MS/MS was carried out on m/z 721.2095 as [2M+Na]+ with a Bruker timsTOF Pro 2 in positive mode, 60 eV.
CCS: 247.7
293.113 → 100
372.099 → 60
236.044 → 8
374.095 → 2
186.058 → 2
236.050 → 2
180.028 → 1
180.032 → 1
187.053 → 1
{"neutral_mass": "349.1096", "formula": "C16H19N3O4S", "smiles": "CC(C)(C)C(NS(C)(=O)=O)c1nc(-c2cc3ccccc3o2)no1"}
